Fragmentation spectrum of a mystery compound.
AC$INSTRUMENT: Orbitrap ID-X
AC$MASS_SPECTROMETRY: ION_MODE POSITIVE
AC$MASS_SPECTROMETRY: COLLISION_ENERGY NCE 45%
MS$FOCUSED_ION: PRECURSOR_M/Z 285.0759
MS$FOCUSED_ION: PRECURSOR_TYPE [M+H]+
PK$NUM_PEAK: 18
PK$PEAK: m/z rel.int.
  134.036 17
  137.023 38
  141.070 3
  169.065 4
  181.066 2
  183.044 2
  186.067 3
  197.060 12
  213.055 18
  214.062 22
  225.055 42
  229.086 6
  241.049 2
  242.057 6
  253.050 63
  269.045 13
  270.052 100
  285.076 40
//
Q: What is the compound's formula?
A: C16H12O5
Q: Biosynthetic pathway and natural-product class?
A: Shikimates and Phenylpropanoids; Isoflavonoids
Q: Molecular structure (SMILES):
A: COc1cc(-c2coc3cc(O)ccc3c2=O)ccc1O
Q: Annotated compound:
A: 3'-Methoxydaidzein
Q: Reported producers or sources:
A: Dalbergia odorifera, Tephrosia purpurea, Tephrosia pumila, Tephrosia cinerea and 3 more
